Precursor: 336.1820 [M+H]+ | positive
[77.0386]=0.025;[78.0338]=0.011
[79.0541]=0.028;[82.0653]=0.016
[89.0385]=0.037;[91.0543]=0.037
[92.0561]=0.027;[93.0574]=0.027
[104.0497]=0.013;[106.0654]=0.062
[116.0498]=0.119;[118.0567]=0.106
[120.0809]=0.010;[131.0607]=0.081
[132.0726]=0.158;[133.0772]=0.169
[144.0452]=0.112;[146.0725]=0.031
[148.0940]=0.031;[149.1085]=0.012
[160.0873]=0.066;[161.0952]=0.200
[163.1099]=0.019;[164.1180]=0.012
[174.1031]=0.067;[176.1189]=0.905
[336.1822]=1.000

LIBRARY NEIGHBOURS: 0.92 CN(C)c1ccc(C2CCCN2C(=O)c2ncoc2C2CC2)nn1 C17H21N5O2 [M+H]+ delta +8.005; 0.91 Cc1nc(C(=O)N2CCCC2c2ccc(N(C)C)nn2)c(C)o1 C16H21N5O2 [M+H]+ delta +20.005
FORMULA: C19H21N5O
DIAGNOSTIC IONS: 77.0386 = phenyl
GROUPS: amide; nitrile; benzene ring; pyrrolidine
SMILES: Cc1cc(C#N)ccc1C(=O)N1CCCC1c1ccc(N(C)C)nn1
INSTRUMENT: Bruker timsTOF Pro 2
COLLISION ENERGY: stepped 20/40/60 eV
CCS: 186.3
